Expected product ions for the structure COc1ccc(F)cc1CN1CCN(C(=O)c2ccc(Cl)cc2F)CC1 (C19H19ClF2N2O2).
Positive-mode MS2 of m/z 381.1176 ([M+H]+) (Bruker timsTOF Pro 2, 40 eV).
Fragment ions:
    83.0293 <5>
    91.0543 <3>
    109.0451 <70>
    111.0608 <16>
    137.0513 <2>
    139.0556 <100>
CCS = 190.6
